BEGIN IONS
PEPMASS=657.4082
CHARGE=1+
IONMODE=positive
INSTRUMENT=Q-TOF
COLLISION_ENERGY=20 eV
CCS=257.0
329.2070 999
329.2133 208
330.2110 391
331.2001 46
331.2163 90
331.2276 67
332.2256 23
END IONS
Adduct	[2M+H]+
Formula	C17H24N6O
Fragments	329.2070 C17H25N6O+
